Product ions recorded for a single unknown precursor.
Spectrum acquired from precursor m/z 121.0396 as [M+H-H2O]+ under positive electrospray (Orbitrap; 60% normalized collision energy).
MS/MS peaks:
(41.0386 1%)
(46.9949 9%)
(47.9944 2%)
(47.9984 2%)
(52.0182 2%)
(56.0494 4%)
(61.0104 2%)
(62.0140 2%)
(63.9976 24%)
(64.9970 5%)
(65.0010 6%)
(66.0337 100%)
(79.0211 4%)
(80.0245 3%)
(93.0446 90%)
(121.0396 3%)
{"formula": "C6H6N2O2", "smiles": "O=C(O)C=Cc1cnc[nH]1", "name": "urocanic acid", "reported_from": "Homo sapiens"}
